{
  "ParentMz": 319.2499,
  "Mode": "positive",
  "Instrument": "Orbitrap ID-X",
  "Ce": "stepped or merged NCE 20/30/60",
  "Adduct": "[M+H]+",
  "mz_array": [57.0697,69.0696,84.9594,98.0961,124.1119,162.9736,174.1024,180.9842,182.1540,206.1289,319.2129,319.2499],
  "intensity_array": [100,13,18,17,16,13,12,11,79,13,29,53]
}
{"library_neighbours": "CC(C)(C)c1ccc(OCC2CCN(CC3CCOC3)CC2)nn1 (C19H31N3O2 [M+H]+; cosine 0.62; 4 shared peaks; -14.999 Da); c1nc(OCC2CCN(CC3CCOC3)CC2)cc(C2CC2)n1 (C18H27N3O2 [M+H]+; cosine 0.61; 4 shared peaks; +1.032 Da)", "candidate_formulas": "C18H30N4O (+2.1 ppm), C16H35N2O2P (-3.1 ppm), C17H35ClN2O (-3.7 ppm); 5 CHNOPSFCl formulas within 5 ppm", "formula": "C18H30N4O", "smiles": "CC(C)(C)C(=O)N1CCCC(Cn2cc(C3CCCC3)nn2)C1"}
